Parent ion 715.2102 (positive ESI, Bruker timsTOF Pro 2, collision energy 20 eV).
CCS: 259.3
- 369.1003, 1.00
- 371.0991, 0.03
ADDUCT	[2M+Na]+
FORMULA	C16H18N4O3S
